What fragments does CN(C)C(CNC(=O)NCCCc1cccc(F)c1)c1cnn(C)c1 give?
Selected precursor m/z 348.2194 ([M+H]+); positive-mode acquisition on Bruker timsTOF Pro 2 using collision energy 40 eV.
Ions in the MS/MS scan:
Mass & Abundance & ion \\
124.0878 & 100 &  \\
83.0607 & 16 & C4H7N2+ \\
97.0767 & 14 & C5H9N2+ \\
95.0611 & 6 &  \\
109.0453 & 4 & C7H6F+ \\
109.0640 & 3 &  \\
150.0667 & 3 & C7H8N3O+ \\
80.0497 & 2 & C5H6N+ \\
CCS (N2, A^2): 182.3
